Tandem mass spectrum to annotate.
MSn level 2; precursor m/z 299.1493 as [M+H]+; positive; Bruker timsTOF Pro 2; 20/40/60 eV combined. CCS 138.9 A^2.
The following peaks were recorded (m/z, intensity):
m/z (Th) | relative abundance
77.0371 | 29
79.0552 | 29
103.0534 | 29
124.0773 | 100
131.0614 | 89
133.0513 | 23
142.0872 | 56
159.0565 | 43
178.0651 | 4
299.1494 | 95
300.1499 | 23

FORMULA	C16H18N4O2
SMILES	O=C1CCCN1C1CN(C(=O)Cc2ccc3cn[nH]c3c2)C1
